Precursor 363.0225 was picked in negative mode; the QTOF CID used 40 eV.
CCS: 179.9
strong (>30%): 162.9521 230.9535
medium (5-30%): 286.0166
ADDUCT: [M-H]-
NEUTRAL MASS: 364.0294
FORMULA: C16H11Cl2FN4O
FRAGMENTS: 162.9521 C6H2Cl2F-
SMILES: Clc1cc(Cl)c(F)cc1C(=O)Nc1nc(C)nn1-c1ccccc1
